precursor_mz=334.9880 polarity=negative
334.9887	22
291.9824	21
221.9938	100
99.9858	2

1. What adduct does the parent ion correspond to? [M-H]-
2. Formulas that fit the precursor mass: C12H8ClF3N2O2S (+1.7 ppm), C12H11ClF2N2OS2 (-4.9 ppm), C14H7Cl2FN4O (-8.4 ppm); 114 CHNOPSFCl formulas within 10 ppm
3. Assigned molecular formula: C12H8ClF3N2O2S
4. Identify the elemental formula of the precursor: C12H7ClF3N2O2S-
5. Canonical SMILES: c1c(Cl)cc(C(=O)NCc2csc(=O)[nH]2)cc1C(F)(F)F
6. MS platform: Bruker timsTOF Pro 2
7. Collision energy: 20 eV
8. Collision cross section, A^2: 169.3
